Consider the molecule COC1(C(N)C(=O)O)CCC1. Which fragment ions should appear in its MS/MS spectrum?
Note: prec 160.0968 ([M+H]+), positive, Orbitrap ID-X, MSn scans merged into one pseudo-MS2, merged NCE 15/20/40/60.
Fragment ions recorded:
5-30% | 160.097 [C7H14NO3+],114.091 [C6H12NO+],111.044 [C6H7O2+],110.060 [C6H8NO+],107.000,100.039 [C4H6NO2+],86.003,84.081 [C5H10N+],67.054 [C5H7+],67.041 [C4H5N+],65.038 [C5H5+],54.034 [C3H4N+]
above 30% of base peak | 128.070 [C6H10NO2+],82.065 [C5H8N+],55.054 [C4H7+]
